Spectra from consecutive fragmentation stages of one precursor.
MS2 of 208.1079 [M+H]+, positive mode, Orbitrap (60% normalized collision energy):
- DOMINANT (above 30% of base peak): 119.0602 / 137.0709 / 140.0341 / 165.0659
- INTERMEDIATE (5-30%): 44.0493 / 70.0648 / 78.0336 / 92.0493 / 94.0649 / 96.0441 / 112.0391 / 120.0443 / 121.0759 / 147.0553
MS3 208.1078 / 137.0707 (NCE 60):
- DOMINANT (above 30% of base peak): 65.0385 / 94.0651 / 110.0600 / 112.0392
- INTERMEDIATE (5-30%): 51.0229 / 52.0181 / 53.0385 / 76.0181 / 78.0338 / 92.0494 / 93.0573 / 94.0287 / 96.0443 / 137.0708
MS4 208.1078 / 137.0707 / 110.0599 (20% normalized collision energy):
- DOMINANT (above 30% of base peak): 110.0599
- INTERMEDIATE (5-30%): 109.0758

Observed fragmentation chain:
C10H14N3O2+, minus C3H5NO gives C7H9N2O+, minus CHN gives C6H8NO+
What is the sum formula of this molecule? C10H13N3O2. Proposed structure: O=C(O)c1ccc(N2CCNCC2)nc1.
